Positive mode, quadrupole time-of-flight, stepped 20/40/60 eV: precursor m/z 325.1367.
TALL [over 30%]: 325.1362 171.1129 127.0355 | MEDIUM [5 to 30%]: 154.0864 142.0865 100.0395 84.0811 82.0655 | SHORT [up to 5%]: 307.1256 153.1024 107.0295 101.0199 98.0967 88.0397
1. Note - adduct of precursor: [M+H]+
2. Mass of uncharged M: 324.1285
3. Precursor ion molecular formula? C16H19F2N2O3+
4. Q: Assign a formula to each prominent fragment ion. 171.1129 C8H15N2O2+, 142.0865 C7H12NO2+, 127.0355 C7H5F2+, 100.0395 C4H6NO2+, 84.0811 C5H10N+
5. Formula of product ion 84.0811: C5H10N+
6. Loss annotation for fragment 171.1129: C8H4F2O
7. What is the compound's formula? C16H18F2N2O3
8. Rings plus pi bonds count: 8
9. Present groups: amide, carbamate, benzene ring, pyrrolidine, aryl fluoride
10. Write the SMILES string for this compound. O=C(Cc1cc(F)ccc1F)N1CCC(CN2CCOC2=O)C1
